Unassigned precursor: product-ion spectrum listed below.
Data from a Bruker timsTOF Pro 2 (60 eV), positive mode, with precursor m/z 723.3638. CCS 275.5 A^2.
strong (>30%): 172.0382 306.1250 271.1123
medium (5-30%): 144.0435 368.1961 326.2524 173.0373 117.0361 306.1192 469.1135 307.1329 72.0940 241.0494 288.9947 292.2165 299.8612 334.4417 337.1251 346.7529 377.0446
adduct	[2M+H]+
formula	C22H23N3O2
smiles	CC(C)(C)N1CCN(C(=O)c2cc3ccccc3c(=O)[nH]2)c2ccccc21
name	3-(4-tert-butyl-1,2,3,4-tetrahydroquinoxaline-1-carbonyl)-1,2-dihydroisoquinolin-1-one
